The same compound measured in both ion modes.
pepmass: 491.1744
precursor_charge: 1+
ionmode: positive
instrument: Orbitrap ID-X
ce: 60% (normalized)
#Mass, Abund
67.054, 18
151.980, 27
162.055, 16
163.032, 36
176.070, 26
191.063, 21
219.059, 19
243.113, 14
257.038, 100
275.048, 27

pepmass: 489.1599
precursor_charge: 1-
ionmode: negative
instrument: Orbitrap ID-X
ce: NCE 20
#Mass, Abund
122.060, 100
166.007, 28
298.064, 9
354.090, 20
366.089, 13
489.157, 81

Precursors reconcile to 490.1671 from 491.1744 as [M+H]+; 490.1672 from 489.1599 as [M-H]-.
So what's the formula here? C26H26N4O4S
Which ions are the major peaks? from the [M+H]+ precursor, 257.038 C13H9N2O2S+; 219.059 C11H11N2OS+; 176.070 C10H10NO2+; 162.055 C9H8NO2+; 67.054 C5H7+
Compound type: Organoheterocyclic compounds / Thienopyrimidines
Structure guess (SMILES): COc1cccc(NC(=O)C2CCCN(c3nc4ccsc4c(=O)n3-c3cccc(OC)c3)C2)c1
Known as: N-(3-METHOXYPHENYL)-1-[3-(3-METHOXYPHENYL)-4-OXO-3H,4H-THIENO[3,2-D]PYRIMIDIN-2-YL]PIPERIDINE-3-CARBOXAMIDE
